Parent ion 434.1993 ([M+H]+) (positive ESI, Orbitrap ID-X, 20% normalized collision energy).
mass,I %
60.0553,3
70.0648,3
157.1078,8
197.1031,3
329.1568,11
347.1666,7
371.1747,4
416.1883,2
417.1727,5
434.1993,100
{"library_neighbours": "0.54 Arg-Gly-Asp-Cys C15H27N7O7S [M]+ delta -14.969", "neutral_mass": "433.1921", "candidate_formulas": "C15H27N7O8 (-0.2 ppm), C13H27ClF3N9O2 (-1.9 ppm), C20H29F2NO7 (+1.9 ppm), C19H25ClFN9 (+3.4 ppm); 67 CHNOPSFCl formulas within 5 ppm", "formula": "C15H27N7O8", "fragments": "417.1727 C15H25N6O8+, 329.1568 C12H21N6O5+, 157.1078 C6H13N4O+", "smiles": "NC(N)=NCCCC(N)C(=O)NCC(=O)NC(CC(=O)O)C(=O)NC(CO)C(=O)O", "name": "Arg-gly-asp-ser"}
